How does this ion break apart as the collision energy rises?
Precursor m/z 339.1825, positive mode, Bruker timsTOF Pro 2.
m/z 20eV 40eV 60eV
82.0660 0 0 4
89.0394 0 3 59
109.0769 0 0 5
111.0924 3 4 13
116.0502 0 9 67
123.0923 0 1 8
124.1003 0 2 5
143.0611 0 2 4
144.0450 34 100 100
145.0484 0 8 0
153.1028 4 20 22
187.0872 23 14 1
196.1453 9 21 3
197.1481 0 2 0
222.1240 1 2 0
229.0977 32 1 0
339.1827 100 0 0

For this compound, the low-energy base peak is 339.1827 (C19H23N4O2+) and the high-energy base peak is 144.0450 (C9H6NO+).
ADDUCT	[M+H]+
FRAGMENTS	229.0977 C13H13N2O2+, 196.1453 C10H18N3O+, 187.0872 C11H11N2O+, 153.1028 C8H13N2O+, 144.0450 C9H6NO+, 116.0502 C8H6N+, 111.0924 C6H11N2+
FORMULA	C19H22N4O2
SMILES	Cc1nn(C)c(C)c1C1COCCN1C(=O)c1cc2ccccc2[nH]1
